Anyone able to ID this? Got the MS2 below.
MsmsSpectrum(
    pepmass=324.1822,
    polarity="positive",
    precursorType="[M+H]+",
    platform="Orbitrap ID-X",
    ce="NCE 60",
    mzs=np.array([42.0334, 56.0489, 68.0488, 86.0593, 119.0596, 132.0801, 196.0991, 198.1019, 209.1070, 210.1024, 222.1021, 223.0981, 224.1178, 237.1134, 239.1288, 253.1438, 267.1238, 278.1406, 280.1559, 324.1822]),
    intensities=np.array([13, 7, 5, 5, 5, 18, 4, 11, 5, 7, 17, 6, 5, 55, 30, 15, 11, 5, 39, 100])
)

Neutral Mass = 323.1746
Precursor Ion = C18H22N5O+
Fragments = 280.1559 C16H18N5+, 239.1288 C14H15N4+, 237.1134 C14H13N4+
Neutral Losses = C4H9NO (morpholine) to 237.1134
Formula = C18H21N5O
Rdbe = 11
Groups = aniline nitrogen; benzene ring; morpholine; pyrazole
Smiles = c1cc(C)ccc1-n1nc2c(N3CCOCC3)nnc(C)c2c1C
